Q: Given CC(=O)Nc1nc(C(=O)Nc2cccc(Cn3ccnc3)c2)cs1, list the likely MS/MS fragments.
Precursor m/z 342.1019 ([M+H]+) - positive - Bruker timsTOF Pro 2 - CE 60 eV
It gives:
MAJOR (> 30 %)	126.9964; 132.0446; 145.0769; 146.0606; 147.0270; 162.0376; 163.0446; 177.0485; 190.0200; 205.0436
MODERATE (5–30 %)	118.0655; 128.0500; 130.0656; 135.0268; 143.0610; 161.0715; 173.0711; 175.0090; 189.0487; 232.0546
CCS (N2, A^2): 187.7
